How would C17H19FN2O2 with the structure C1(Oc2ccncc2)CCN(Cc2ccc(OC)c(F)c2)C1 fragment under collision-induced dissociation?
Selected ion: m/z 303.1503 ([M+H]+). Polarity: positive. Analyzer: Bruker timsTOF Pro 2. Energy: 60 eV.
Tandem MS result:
strong (>30%): 77.040 96.038 [C6H5F+] 139.056 [C8H8FO+]
medium (5-30%): 91.055 105.034 [C7H5O+] 109.045 [C7H6F+] 124.032 [C7H5FO+]
weak (<5%): 83.030 [C5H4F+] 95.030 [C6H4F+]
CCS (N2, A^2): 172.1
